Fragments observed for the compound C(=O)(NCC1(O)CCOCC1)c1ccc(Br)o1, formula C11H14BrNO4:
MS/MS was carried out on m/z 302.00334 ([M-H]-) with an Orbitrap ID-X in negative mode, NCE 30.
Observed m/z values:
78.91873 (100), 41.99827 (95), 156.06676 (31), 302.00427 (20), 222.07744 (2)
